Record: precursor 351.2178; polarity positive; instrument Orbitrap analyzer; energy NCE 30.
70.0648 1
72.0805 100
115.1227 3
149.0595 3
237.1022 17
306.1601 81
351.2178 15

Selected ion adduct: [M+H]+. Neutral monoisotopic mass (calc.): 350.2107. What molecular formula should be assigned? C21H26N4O. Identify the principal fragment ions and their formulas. 306.1601 C19H20N3O+; 237.1022 C15H13N2O+; 72.0805 C4H10N+. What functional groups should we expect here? methoxy, tertiary amine, benzene ring, pyrimidine. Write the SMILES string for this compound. CCN(CCN(C)C)c1nc(-c2ccc(OC)cc2)nc2ccccc12. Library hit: N-[2-(DIMETHYLAMINO)ETHYL]-N-ETHYL-2-(4-METHOXYPHENYL)QUINAZOLIN-4-AMINE.
